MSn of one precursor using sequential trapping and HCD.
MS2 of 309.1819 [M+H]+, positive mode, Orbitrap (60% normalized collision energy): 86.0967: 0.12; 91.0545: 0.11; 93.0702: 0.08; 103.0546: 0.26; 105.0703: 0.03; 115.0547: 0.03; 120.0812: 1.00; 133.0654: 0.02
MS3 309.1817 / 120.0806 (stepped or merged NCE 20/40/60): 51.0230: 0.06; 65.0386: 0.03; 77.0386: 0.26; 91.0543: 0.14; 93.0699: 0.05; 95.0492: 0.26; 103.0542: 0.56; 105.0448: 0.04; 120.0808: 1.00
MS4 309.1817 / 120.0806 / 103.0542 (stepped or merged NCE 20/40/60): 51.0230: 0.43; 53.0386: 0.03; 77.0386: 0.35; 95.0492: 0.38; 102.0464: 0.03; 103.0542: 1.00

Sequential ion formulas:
C16H25N2O4+, minus C8H15NO4 gives C8H10N+, minus H3N gives C8H7+
Formula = C16H24N2O4
Name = Bestatin
Smiles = CC(C)CC(NC(=O)C(O)C(N)Cc1ccccc1)C(=O)O
Main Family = Streptomycetaceae
